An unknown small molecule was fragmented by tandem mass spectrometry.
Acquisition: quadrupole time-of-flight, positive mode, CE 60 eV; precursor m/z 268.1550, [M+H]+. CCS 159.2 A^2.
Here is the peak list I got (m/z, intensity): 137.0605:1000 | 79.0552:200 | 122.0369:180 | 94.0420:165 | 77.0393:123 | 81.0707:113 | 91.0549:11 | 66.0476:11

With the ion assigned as [M+H]+, the free molecule has mass 268.1550 - 1.0073 = 267.1477.
How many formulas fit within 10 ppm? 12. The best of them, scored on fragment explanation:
C11H22FNO5 -1.8 ppm, 93%
C14H21NO4 +2.5 ppm, 100%
C7H18FN7O3 +8.3 ppm, 100%
Rather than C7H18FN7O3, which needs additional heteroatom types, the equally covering C14H21NO4 is selected (+2.5 ppm, RDBE 5).
Observed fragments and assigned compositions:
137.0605 C8H9O2+, loss of C6H13NO2
122.0369 C7H6O2+, loss of C7H16NO2
94.0420 C6H6O+, loss of C8H16NO3
81.0707 C6H9+, loss of C8H13NO4
79.0552 C6H7+, loss of C8H15NO4
77.0393 C6H5+, loss of C8H17NO4
Explained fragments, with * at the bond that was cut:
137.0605 *C(=O)c1oc(CC)cc1C
Everything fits CCc1cc(C)c(C(=O)N(CC)CC(C)C(=O)O)o1, a C14H21NO4 molecule.
